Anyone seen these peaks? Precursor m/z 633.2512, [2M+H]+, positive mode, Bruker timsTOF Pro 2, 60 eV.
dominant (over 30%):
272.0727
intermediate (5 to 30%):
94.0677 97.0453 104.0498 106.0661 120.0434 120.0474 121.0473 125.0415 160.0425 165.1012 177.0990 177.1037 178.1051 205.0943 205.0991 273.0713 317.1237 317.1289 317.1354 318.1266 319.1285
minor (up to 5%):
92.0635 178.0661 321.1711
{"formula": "C17H17FN2O3", "precursor_ion": "C34H35F2N4O6+", "groups": "amide; benzene ring; aryl fluoride", "smiles": "CCNC(=O)c1cccc(NC(=O)COc2cccc(F)c2)c1"}
